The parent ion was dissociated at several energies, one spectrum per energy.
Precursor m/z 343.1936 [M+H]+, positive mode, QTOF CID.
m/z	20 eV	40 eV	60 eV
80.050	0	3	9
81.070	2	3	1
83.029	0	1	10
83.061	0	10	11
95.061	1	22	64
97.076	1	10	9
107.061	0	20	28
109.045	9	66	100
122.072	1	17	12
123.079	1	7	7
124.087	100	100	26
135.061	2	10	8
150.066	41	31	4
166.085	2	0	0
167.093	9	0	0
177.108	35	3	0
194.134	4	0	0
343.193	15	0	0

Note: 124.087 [C6H10N3+] is the top peak at low CE, replaced by 109.045 [C7H6F+] once the energy is high.
1. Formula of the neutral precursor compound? C19H23FN4O
2. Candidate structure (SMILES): Cc1nccc(CNC(=O)NC(c2ccccc2F)C2CCCC2)n1
